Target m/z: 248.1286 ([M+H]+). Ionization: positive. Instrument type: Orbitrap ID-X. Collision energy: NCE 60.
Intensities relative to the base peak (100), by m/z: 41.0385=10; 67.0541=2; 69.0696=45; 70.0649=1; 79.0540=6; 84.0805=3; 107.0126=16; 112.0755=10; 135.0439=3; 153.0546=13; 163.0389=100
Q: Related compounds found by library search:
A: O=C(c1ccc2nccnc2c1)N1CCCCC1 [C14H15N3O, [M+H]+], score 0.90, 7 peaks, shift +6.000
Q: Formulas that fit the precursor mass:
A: C7H17N7OS (-0.8 ppm), C14H17NO3 (+1.9 ppm), C11H18FNO4 (-2.7 ppm), C12H19F2NS (+2.8 ppm)
Q: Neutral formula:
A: C14H17NO3
Q: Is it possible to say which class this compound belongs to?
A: Organoheterocyclic compounds > Piperidines > N-acylpiperidines
Q: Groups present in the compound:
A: amide, benzene ring, piperidine
Q: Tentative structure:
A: O=C(c1ccc2c(c1)OCCO2)N1CCCCC1
